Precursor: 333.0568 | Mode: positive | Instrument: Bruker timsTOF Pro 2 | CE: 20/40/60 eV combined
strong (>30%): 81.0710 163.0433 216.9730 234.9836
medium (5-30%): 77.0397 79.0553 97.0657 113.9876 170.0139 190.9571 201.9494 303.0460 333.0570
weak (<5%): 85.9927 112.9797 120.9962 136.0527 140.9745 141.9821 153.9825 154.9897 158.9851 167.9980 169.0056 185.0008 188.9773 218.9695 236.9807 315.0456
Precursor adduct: [M+H]+. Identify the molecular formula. C14H17ClO5S. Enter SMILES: O=S(=O)(CCC1CCCO1)c1cc2c(cc1Cl)OCCO2. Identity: 6-chloro-7-[2-(oxolan-2-yl)ethanesulfonyl]-2,3-dihydro-1,4-benzodioxine.
